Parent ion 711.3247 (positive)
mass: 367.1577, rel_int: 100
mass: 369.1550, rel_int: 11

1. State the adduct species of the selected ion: [2M+Na]+
2. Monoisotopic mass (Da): 344.1671
3. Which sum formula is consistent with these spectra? C18H24N4OS
4. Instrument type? Bruker timsTOF Pro 2
5. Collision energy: 60 eV
6. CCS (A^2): 256.8
